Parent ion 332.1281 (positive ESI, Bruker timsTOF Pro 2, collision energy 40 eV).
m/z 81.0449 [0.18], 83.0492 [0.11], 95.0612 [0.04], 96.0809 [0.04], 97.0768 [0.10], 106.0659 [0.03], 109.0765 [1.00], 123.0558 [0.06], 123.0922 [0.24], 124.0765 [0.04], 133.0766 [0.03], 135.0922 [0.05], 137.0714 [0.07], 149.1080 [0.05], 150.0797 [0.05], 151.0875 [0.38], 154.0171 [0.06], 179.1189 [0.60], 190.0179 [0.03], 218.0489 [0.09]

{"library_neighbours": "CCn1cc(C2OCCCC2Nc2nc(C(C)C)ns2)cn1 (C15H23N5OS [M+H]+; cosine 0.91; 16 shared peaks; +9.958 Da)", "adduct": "[M+H]+", "neutral_mass": "331.1200", "formula": "C16H18ClN5O", "rdbe": "10", "smiles": "N#Cc1cnc(NC2CCCOC2c2cnn(CC)c2)c(Cl)c1"}
